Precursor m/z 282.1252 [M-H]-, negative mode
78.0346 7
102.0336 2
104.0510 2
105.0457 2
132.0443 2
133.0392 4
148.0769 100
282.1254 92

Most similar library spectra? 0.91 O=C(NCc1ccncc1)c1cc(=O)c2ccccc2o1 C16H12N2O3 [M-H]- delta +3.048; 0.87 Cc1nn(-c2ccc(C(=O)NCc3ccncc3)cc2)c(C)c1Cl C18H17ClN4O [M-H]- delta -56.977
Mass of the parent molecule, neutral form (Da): 283.1321
Assigned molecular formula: C16H17N3O2
What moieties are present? amide, benzene ring, pyridine
Proposed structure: CC(=O)Nc1ccc(CC(=O)NCc2ccncc2)cc1
MS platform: Bruker timsTOF Pro 2
Collision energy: 20/40/60 eV combined
Collision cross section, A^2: 172.7
